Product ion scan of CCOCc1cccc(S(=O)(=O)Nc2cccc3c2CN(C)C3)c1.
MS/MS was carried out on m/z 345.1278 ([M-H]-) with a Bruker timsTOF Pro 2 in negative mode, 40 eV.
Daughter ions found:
343.113	100
199.044	91
345.129	88
264.127	49
135.081	33
285.071	22
329.097	22
147.093	22
155.017	17
279.150	16
263.119	13
146.085	10
151.076	9
299.086	8
154.009	7
145.077	6
281.165	6
297.070	5
217.077	5
328.089	4
Collision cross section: 181.9
